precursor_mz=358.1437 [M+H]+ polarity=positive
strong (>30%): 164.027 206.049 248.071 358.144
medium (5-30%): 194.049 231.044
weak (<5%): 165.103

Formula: C18H20ClN5O
Smiles: C1CCCCC1c1nc(Cn2nnc(-c3ccc(Cl)cc3)c2C)no1
Instrument: Bruker timsTOF Pro 2
Collision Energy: 20 eV
Ccs: 190.3
